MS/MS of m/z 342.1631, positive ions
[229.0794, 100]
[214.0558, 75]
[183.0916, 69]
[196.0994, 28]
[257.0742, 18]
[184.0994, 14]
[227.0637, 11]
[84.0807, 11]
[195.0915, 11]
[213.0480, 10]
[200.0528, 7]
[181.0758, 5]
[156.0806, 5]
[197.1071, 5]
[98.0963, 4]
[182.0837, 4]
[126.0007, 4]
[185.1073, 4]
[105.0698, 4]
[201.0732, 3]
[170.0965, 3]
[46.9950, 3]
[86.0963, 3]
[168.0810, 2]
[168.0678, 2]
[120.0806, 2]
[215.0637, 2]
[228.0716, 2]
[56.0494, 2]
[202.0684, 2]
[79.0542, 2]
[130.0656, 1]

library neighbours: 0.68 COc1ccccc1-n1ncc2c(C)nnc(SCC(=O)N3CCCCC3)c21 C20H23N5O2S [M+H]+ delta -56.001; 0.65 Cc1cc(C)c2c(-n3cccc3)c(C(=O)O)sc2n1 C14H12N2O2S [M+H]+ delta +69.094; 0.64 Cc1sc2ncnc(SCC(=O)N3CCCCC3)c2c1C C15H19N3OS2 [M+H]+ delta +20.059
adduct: [M+H]+
candidate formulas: C18H25ClFNO2 (+0.1 ppm), C19H23N3OS (-1.1 ppm), C13H22F3N3O4 (-1.2 ppm), C12H20FN9S (+3.5 ppm); 19 CHNOPSFCl formulas within 5 ppm
formula: C19H23N3OS
smiles: Cc1ccc(-c2ccc(SCC(=O)N3CCCCC3)nn2)c(C)c1
instrument: Orbitrap ID-X
collision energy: NCE 60
